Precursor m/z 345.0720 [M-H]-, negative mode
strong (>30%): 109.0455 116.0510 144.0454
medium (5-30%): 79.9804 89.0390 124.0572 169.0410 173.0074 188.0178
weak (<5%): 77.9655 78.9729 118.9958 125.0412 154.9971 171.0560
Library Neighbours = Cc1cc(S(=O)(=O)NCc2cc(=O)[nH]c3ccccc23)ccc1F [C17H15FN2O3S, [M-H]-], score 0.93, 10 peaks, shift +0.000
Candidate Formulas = C17H15FN2O3S (+1.5 ppm), C19H16ClFO3 (+6.0 ppm), C14H17Cl2FN4O (+8.5 ppm); 113 CHNOPSFCl formulas within 10 ppm
Formula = C17H15FN2O3S
Fragments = 173.0074 C7H6FO2S-, 144.0454 C9H6NO-, 116.0510 C8H6N-, 109.0455 C7H6F-, 89.0390 C7H5-, 79.9804 H2NO2S-
Smiles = Cc1cc(F)ccc1S(=O)(=O)NCc1cc(=O)[nH]c2ccccc12
Instrument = Bruker timsTOF Pro 2
Collision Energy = 60 eV
Ccs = 173.6
